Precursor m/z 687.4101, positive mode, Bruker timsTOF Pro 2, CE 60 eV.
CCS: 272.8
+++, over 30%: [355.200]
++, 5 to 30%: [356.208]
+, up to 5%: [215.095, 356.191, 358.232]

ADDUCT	[2M+Na]+
NEUTRAL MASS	332.2100
FORMULA	C19H28N2O3
